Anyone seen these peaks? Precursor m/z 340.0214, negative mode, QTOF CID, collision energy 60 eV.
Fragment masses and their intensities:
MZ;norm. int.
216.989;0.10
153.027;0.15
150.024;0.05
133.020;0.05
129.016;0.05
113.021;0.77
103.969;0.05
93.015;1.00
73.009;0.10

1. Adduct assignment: [M-H]-
2. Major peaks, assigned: 113.021 C6H3F2-
3. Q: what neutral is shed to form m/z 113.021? C7H5N3O4S
4. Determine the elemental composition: C13H9F2N3O4S
5. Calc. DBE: 10
6. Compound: 2,5-difluoro-N-[5-(2-methylfuran-3-yl)-1,3,4-oxadiazol-2-yl]benzene-1-sulfonamide
7. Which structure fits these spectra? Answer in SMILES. c1(S(=O)(=O)Nc2nnc(-c3ccoc3C)o2)cc(F)ccc1F
